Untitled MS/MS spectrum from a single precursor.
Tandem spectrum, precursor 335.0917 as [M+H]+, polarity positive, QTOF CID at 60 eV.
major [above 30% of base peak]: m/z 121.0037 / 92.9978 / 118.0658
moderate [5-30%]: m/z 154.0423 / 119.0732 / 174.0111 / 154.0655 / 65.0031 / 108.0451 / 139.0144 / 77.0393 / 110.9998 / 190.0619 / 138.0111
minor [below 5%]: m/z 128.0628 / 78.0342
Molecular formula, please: C15H15ClN4O3. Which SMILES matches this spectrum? O=C(O)c1cc(C(=O)N2CCN(c3cccc(Cl)c3)CC2)n[nH]1.
